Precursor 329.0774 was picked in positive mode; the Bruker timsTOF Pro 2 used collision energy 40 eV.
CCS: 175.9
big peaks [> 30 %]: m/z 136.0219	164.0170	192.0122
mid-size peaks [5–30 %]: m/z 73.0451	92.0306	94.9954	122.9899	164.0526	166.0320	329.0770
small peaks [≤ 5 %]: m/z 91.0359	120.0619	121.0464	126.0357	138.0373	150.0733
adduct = [M+H]+
formula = C14H14F2N2O3S
rdbe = 8
smiles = Cc1nc(-c2cc(C(=O)N3CCC(O)(C(F)F)C3)co2)cs1
